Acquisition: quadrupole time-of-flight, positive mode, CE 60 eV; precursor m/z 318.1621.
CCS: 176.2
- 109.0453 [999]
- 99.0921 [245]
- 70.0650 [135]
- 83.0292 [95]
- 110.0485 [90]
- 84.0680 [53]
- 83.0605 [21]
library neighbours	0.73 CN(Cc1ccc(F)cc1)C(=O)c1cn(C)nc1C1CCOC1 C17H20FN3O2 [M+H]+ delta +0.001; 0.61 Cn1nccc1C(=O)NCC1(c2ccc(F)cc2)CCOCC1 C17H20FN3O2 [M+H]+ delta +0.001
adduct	[M+H]+
formula	C17H20FN3O2
groups	amide; tertiary amine; benzene ring; piperazine; aryl fluoride
smiles	Cc1cc(CN2CCN(C(=O)Cc3ccc(F)cc3)CC2)no1
name	2-(4-fluorophenyl)-1-{4-[(5-methyl-1,2-oxazol-3-yl)methyl]piperazin-1-yl}ethan-1-one
